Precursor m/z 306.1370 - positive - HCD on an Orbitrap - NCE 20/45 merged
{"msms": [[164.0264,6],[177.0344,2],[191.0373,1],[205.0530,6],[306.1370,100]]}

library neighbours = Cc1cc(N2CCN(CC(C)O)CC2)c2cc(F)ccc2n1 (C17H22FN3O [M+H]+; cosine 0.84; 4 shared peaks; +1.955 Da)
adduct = [M+H]+
neutral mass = 305.1295
candidate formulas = C9H19F4N5S (0.0 ppm), C13H23NO5S (+0.1 ppm), C16H20ClN3O (+0.8 ppm), C10H21F2NO7 (+3.7 ppm), C14H24FNOS2 (+4.6 ppm); 14 CHNOPSFCl formulas within 5 ppm
formula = C16H20ClN3O
precursor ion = C16H21ClN3O+
fragments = 205.0530 C11H10ClN2+, 164.0264 C9H7ClN+
groups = alcohol; tertiary amine; benzene ring; pyridine; piperazine; aryl chloride
smiles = OCCCN1CCN(c2ccnc3cc(Cl)ccc23)CC1
